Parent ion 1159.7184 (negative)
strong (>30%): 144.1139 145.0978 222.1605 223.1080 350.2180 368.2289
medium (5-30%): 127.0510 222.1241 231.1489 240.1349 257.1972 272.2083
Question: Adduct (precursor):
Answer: [M-H]-
Question: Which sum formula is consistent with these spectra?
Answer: C55H96N14O13
Question: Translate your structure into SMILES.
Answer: CCC(C)C(NC(=O)C(CCC(=O)O)NC(=O)C(NC(=O)C(CCC(N)=O)NC(=O)C(N)CCCCN)C(C)CC)C(=O)NC(CCCCN)C(=O)NC(CCCCN)C(=O)NC(Cc1ccccc1)C(=O)NC(CCCCN)C(=O)O
Question: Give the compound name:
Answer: Gap19
Question: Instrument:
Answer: Orbitrap ID-X
Question: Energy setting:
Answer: NCE 20/45/60 merged
